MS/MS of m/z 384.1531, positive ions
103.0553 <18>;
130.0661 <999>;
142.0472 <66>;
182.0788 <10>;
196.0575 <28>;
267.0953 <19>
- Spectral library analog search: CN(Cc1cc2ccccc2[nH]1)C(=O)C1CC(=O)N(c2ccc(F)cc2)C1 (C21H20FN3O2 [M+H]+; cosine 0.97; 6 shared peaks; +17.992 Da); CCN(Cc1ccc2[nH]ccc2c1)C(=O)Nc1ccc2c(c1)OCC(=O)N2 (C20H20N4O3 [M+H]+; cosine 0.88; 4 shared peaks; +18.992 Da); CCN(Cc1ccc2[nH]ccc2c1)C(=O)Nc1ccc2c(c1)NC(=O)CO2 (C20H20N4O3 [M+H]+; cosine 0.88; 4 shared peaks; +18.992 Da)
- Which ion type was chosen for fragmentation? [M+H]+
- Which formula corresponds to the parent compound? C21H19F2N3O2
- Major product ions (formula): 142.0472 C7H6F2N+
- What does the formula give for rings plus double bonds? 13
- Annotated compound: 1-(2,6-difluorophenyl)-N-[(1H-indol-2-yl)methyl]-N-methyl-5-oxopyrrolidine-3-carboxamide
- Propose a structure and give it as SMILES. CN(Cc1cc2ccccc2[nH]1)C(=O)C1CC(=O)N(c2c(F)cccc2F)C1
- Which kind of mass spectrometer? Bruker timsTOF Pro 2
- Energy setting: 40 eV
- Collision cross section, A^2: 181.3
